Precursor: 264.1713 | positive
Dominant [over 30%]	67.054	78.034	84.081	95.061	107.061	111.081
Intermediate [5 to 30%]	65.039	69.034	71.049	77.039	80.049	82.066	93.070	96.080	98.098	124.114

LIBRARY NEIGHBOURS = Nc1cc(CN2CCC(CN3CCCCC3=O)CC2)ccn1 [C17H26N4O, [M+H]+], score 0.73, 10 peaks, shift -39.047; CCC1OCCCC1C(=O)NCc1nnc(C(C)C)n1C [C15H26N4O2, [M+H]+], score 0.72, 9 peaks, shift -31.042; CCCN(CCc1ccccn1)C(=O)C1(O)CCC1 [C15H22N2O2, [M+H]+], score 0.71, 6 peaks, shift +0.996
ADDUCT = [M+H]+
FORMULA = C14H21N3O2
PRECURSOR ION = C14H22N3O2+
FRAGMENTS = 107.061 C6H7N2+; 95.061 C5H7N2+; 84.081 C5H10N+
SMILES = O=C(CN1CCCC1CCCO)Nc1cccnc1
INSTRUMENT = Bruker timsTOF Pro 2
COLLISION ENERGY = 60 eV
CCS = 163.7
